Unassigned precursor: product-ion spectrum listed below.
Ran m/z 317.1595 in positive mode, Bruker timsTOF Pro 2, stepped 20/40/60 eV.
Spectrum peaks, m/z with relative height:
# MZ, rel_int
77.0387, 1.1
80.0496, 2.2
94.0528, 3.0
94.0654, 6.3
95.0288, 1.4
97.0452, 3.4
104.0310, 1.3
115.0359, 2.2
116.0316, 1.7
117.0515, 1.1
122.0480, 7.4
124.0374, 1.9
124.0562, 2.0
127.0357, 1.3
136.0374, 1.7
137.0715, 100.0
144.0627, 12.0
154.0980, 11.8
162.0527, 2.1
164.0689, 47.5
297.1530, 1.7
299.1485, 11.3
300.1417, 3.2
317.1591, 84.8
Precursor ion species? [M+H]+
Chemical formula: C14H19F3N4O
Inferred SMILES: CC(C)c1cc(C(=O)NCC23CNCC2(C(F)(F)F)C3)n[nH]1
